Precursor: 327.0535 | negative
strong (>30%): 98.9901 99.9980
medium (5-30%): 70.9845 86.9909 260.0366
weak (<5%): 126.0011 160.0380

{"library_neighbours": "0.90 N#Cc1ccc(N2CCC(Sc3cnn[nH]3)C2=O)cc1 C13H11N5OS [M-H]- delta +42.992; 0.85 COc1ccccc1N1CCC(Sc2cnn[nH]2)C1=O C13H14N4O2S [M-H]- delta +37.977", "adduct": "[M-H]-", "formula": "C13H11F3N4OS", "smiles": "O=C1C(Sc2cnn[nH]2)CCN1c1ccccc1C(F)(F)F", "instrument": "Bruker timsTOF Pro 2", "collision_energy": "40 eV", "ccs": "164.0"}
